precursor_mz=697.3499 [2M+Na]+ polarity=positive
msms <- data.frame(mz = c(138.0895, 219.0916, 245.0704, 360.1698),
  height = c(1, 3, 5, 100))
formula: C17H24FN3O3
smiles: Cc1ccc(C(=O)NCCNC(=O)NC(C)C2CCCO2)cc1F
instrument: Bruker timsTOF Pro 2
collision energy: 60 eV
ccs: 266.4
